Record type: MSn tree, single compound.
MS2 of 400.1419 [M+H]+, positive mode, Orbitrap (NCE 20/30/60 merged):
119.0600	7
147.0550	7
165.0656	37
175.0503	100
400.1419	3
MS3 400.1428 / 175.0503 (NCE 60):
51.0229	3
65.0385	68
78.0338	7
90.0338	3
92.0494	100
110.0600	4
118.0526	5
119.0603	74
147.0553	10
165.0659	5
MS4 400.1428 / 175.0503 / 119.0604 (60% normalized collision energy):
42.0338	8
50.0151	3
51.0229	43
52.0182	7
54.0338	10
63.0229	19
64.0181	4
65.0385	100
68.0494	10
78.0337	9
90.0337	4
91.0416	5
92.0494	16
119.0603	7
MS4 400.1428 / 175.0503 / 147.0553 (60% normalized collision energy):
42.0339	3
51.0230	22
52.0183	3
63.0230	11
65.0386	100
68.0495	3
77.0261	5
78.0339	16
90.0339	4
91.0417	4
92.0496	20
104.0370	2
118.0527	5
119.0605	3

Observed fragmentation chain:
C21H23ClN3O3+, minus C12H16ClNO gives C9H7N2O2+, minus C2O2 gives C7H7N2+
C21H23ClN3O3+, minus C12H16ClNO gives C9H7N2O2+, minus CO gives C8H7N2O+
1. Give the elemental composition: C21H22ClN3O3
2. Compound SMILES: Cn1c(=O)[nH]c2ccc(C(=O)NCC3(c4ccccc4Cl)CCOCC3)cc21
